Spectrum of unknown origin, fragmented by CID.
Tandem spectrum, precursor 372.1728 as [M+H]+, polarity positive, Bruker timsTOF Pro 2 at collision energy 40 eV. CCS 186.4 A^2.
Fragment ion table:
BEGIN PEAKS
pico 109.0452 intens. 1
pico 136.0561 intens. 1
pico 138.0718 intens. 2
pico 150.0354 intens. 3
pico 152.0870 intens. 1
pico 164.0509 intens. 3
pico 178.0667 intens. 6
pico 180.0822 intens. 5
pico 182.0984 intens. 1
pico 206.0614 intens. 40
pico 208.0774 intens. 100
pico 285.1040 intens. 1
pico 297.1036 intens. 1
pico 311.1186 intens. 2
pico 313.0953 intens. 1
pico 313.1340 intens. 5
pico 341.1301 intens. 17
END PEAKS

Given [M+H]+, one obtains M = 372.1728 - 1.0073 = 371.1655 Da.
Taking C20H22FN3O3 from the 70 candidates at 10 ppm (+2.7 ppm error, RDBE 11).
With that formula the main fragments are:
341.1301 C19H18FN2O3+, loss of methylamine (CH5N)
313.1340 C18H18FN2O2+, loss of C2H5NO
208.0774 C11H11FNO2+, loss of C9H12N2O
206.0614 C11H9FNO2+, loss of C9H14N2O
180.0822 C10H11FNO+, loss of C10H12N2O2
178.0667 C10H9FNO+, loss of C10H14N2O2
164.0509 C9H7FNO+, loss of C11H16N2O2
150.0354 C8H5FNO+, loss of C12H18N2O2
Interpreted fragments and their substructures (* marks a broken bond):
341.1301 *C(=O)c1ccc(C)c(NC(=O)c2ccc(N3CCOCC3)c(F)c2)c1
313.1340 *c1ccc(C)c(NC(=O)c2ccc(N3CCOCC3)c(F)c2)c1
208.0774 *C(=O)c1ccc(N2CCOCC2)c(F)c1
206.0614 *C(=O)c1ccc(N2CCOCC2)c(F)c1
What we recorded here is 3-fluoro-N-[2-methyl-5-(methylcarbamoyl)phenyl]-4-(morpholin-4-yl)benzamide, with formula C20H22FN3O3 and SMILES c1cc(C(=O)NC)cc(NC(=O)c2ccc(N3CCOCC3)c(F)c2)c1C.
